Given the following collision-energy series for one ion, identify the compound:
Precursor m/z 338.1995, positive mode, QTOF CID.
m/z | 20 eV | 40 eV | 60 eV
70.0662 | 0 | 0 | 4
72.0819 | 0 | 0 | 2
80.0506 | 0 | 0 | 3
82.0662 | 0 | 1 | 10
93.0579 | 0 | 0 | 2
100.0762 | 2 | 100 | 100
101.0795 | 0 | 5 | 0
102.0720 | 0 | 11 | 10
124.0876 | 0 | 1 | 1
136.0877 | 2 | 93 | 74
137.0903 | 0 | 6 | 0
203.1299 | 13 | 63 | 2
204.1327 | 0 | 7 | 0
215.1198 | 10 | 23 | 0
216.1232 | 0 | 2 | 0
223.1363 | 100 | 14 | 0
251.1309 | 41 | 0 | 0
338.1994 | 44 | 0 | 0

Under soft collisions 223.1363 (C11H16FN4+) leads; under hard collisions 100.0762 (C5H10NO+) leads.
1. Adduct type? [M+H]+
2. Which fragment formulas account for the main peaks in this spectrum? 251.1309 C12H16FN4O+, 223.1363 C11H16FN4+, 215.1198 C10H16FN2O2+, 102.0720 C5H9FN+, 100.0762 C5H10NO+
3. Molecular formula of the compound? C16H24FN5O2
4. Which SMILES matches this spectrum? O=C(C1CC(F)CN1Cc1nnc2n1CCCC2)N1CCOCC1
